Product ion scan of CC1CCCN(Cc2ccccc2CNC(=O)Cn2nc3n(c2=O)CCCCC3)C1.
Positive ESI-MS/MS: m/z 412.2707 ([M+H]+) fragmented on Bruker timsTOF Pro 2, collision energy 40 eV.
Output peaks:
strong (>30%): 166.098 [C8H12N3O+]
medium (5-30%): 93.070 [C7H9+] 105.070 [C8H9+] 120.081 [C8H10N+] 121.065 202.159 [C14H20N+] 313.166 [C17H21N4O2+] 412.272 [C23H34N5O2+]
weak (<5%): 96.081 [C6H10N+] 132.081 [C9H10N+] 193.109 [C9H13N4O+] 194.095
CCS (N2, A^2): 200.8
